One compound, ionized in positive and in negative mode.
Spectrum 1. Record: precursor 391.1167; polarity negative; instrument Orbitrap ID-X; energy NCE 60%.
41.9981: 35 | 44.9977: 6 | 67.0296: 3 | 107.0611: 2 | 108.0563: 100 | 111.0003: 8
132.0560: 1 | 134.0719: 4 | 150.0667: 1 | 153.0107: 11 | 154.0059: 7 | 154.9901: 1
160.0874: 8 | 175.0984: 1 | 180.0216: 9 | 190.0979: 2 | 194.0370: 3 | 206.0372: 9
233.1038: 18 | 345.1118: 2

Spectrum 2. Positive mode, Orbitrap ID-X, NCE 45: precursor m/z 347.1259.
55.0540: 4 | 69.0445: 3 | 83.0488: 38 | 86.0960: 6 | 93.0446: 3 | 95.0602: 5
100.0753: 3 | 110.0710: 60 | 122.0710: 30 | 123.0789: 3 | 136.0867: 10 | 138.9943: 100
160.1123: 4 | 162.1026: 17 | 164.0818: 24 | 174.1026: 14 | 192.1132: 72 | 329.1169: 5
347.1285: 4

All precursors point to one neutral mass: 346.1185 from 391.1167 as [M+HCOO]-; 346.1186 from 347.1259 as [M+H]+.
{"formula": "C17H19ClN4O2", "fragments": "from the [M+HCOO]- precursor, 233.1038 C11H13N4O2-; 180.0216 C9H7ClNO-; 153.0107 C8H6ClO-; 108.0563 C5H6N3-; 41.9981 CNO-", "smiles": "Cc1nccc(NC2COCCC2NC(=O)c2ccc(Cl)cc2)n1"}
